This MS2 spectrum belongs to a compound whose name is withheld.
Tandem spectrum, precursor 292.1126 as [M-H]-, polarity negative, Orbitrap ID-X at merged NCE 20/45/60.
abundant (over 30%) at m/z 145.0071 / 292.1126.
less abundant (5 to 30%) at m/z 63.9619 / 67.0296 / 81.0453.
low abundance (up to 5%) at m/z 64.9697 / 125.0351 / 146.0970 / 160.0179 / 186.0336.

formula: C14H19N3O2S
smiles: Cc1cc(C)cc(C(C)NS(=O)(=O)c2cn(C)cn2)c1
name: N-[1-(3,5-dimethylphenyl)ethyl]-1-methyl-1H-imidazole-4-sulfonamide
